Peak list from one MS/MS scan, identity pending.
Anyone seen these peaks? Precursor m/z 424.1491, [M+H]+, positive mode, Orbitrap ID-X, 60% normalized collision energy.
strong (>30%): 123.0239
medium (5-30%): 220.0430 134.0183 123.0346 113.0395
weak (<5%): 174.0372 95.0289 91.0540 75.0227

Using [M+H]+, the arithmetic 424.1491 - 1.0073 gives 423.1418 Da for M.
Taking C23H22FN3O2S from the 97 candidates at 5 ppm (+0.3 ppm error, RDBE 14).
Sub-formulas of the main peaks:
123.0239 C7H4FO+, loss of C16H19N3OS
91.0540 C7H7+, loss of C16H16FN3O2S; benzyl/tropylium
Substructure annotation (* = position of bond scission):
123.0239 *C(=O)c1ccc(F)cc1
91.0540 *Cc1ccccc1
ID: C1CCN(C(=O)c2ccc(F)cc2)CCN1C(=O)c1csc(Cc2ccccc2)n1  FORMULA: C23H22FN3O2S
